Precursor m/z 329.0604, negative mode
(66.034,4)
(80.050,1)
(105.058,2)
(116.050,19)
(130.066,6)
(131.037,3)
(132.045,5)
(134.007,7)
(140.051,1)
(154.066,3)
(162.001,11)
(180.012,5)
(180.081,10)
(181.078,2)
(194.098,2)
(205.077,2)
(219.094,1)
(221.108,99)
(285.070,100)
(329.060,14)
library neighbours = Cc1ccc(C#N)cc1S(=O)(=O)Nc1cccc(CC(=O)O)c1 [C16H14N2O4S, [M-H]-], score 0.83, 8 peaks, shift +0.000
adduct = [M-H]-
candidate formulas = C16H14N2O4S (+0.8 ppm), C14H19O5PS (-4.3 ppm), C12H20ClFO5S (-8.3 ppm); 92 CHNOPSFCl formulas within 10 ppm
formula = C16H14N2O4S
smiles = Cc1cc(C#N)ccc1S(=O)(=O)Nc1cccc(CC(=O)O)c1
instrument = Bruker timsTOF Pro 2
collision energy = stepped 20/40/60 eV
ccs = 173.3
